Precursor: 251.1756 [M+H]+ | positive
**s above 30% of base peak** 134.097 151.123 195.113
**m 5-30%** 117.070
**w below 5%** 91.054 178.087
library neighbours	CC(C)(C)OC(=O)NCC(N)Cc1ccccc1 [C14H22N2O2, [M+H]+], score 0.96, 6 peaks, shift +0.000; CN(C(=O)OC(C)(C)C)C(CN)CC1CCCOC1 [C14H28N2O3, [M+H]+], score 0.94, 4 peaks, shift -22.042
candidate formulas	C14H22N2O2 (+0.8 ppm), C7H22N8S (-2.0 ppm), C11H23FN2O3 (-3.8 ppm); 4 CHNOPSFCl formulas within 5 ppm
formula	C14H22N2O2
fragments	195.113 C10H15N2O2+; 178.087 C10H12NO2+; 151.123 C9H15N2+; 134.097 C9H12N+; 117.070 C9H9+; 91.054 C7H7+
neutral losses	C4H8 (butene) to 195.113, C5H8O2 (a Boc group, as isobutene + CO2) to 151.123
diagnostic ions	91.054 = benzyl/tropylium
smiles	CC(C)(C)OC(=O)NC(CN)Cc1ccccc1
instrument	Orbitrap ID-X
collision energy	NCE 20
